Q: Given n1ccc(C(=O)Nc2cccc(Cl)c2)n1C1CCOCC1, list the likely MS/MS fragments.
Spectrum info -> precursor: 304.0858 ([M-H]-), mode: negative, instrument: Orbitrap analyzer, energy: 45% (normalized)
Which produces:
+++ >30%: 67.0299 | ++ 5-30%: 124.0767 220.0285 | + <5%: 41.9982
